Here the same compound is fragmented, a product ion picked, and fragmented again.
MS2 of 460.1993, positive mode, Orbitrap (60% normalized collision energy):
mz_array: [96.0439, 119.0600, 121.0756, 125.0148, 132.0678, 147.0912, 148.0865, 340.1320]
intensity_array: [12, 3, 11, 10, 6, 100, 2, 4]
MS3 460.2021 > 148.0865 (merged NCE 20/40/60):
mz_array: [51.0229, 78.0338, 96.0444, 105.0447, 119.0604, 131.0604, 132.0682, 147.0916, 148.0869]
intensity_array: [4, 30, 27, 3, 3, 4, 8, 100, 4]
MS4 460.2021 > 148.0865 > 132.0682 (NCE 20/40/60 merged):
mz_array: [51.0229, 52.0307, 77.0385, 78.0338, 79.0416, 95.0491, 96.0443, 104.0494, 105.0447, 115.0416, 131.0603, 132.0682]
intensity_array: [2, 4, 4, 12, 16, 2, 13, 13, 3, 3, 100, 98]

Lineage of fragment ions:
C25H27ClN7+ -(C17H17ClN4)-> C8H10N3+ -(H2N)-> C8H8N2+
Adduct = [M+H]+
Formula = C25H26ClN7
Class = Piperazines
Name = 1-{2-[(4-CHLOROPHENYL)METHYL]-5H,6H,7H,8H-[1,2,4]TRIAZOLO[3,2-B]QUINAZOLIN-9-YL}-4-(PYRIDIN-2-YL)PIPERAZINE
Smiles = Clc1ccc(Cc2nc3nc4c(c(N5CCN(c6ccccn6)CC5)n3n2)CCCC4)cc1
